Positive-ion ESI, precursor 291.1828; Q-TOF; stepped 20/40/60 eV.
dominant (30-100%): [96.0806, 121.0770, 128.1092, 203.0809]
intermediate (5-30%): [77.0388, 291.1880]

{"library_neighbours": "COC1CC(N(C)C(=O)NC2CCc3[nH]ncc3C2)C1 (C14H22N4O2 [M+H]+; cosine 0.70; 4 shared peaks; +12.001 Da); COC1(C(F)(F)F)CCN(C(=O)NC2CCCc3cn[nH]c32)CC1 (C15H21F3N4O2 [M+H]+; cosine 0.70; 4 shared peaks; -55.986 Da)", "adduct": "[M+H-H2O]+", "candidate_formulas": "C13H29N2O4P (-1.3 ppm), C15H24N4O3 (+4.0 ppm), C15H32O2S2 (+5.6 ppm), C12H28N4O3S (-6.9 ppm); 16 CHNOPSFCl formulas within 10 ppm", "formula": "C15H24N4O3", "fragments": "128.1092 C7H14NO+; 121.0770 C7H9N2+; 96.0806 C6H10N+", "rdbe": "6", "smiles": "C(OC)C1(O)CCN(C(=O)NC2CCc3cn[nH]c3C2)CC1", "name": "4-hydroxy-4-(methoxymethyl)-N-(4,5,6,7-tetrahydro-1H-indazol-6-yl)piperidine-1-carboxamide"}
